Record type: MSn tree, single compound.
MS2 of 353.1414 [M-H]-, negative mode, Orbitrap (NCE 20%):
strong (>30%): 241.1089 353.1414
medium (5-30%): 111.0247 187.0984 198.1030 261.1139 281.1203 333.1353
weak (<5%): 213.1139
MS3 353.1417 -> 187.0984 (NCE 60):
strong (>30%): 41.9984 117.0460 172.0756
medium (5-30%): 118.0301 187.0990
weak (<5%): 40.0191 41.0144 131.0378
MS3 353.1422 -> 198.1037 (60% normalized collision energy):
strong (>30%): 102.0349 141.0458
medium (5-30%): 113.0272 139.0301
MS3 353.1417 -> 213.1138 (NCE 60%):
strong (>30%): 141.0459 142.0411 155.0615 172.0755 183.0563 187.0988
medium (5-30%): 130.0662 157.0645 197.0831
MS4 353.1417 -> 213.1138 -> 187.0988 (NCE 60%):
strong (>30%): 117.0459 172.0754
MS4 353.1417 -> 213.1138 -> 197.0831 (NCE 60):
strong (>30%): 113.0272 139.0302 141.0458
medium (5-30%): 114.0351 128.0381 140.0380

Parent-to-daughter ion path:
C19H18FN4O2- -(C9H7FO2)-> C10H11N4-
C19H18FN4O2- -(C7H5FO2)-> C12H13N4- -(C2H2)-> C10H11N4-
C19H18FN4O2- -(C7H5FO2)-> C12H13N4- -(CH4)-> C11H9N4-
1. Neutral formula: C19H19FN4O2
2. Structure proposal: CCc1nc(-c2ccccc2NC(=O)C(C)Oc2ccccc2F)n[nH]1
